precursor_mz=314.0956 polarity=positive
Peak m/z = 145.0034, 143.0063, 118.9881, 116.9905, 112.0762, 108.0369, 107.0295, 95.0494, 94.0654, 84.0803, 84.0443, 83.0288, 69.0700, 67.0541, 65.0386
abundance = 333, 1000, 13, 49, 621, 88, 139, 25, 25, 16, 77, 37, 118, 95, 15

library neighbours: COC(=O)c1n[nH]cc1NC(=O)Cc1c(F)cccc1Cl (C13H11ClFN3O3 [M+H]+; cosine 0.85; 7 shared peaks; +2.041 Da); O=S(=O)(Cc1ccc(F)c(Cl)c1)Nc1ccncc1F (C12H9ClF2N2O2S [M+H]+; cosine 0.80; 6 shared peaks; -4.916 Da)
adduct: [M+H]+
formula: C15H17ClFNO3
fragments: 143.0063 C7H5ClF+; 112.0762 C6H10NO+; 107.0295 C7H4F+; 69.0700 C5H9+; 67.0541 C5H7+
groups: ester; amide; methoxy; benzene ring; aryl fluoride; aryl chloride
name: methyl (1S,3R)-3-[2-(2-chloro-6-fluorophenyl)acetamido]cyclopentane-1-carboxylate
smiles: C1CC(C(=O)OC)CC1NC(=O)Cc1c(F)cccc1Cl
instrument: Bruker timsTOF Pro 2
collision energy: 60 eV
ccs: 165.8
